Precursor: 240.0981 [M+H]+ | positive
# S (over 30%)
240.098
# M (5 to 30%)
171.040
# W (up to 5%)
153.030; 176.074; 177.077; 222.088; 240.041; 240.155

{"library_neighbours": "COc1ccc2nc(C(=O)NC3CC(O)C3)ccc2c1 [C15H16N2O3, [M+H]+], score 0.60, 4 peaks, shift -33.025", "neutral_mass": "239.0906", "formula": "C10H13N3O4", "smiles": "n1c(C(=O)N2CCOCC2)cc(C(=O)O)n1C", "instrument": "Orbitrap ID-X", "collision_energy": "NCE 20"}
